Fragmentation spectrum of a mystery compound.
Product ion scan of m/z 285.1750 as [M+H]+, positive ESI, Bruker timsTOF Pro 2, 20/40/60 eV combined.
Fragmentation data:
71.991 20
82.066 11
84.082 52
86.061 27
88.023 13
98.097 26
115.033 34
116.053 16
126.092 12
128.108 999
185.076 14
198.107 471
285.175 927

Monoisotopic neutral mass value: 284.1671. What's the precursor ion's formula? C13H25N4OS+. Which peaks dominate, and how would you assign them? 198.107 C9H16N3S+; 128.108 C7H14NO+; 84.082 C5H10N+. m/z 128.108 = C7H14NO+. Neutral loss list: C4H9NO (morpholine) to 198.107. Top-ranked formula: C13H24N4OS. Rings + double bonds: 4. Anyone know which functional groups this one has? tertiary amine, aniline nitrogen, morpholine. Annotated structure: CC(CN1CCOCC1)Nc1nc(C(C)(C)C)ns1. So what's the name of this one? 3-tert-butyl-N-[1-(morpholin-4-yl)propan-2-yl]-1,2,4-thiadiazol-5-amine.
